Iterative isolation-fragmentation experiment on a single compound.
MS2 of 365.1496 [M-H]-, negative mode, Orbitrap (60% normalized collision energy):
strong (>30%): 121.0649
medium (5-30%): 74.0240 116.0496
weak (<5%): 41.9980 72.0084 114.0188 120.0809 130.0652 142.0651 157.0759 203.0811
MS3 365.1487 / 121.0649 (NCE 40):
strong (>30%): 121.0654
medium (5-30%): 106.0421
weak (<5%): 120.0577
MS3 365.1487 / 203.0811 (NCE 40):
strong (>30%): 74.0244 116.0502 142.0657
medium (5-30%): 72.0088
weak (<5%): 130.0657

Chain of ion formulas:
C21H21N2O4-, minus C10H10O2 gives C11H11N2O2-
{"formula": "C21H22N2O4", "smiles": "Cc1ccc(C)c(OCC(=O)NC(Cc2c[nH]c3ccccc23)C(=O)O)c1"}
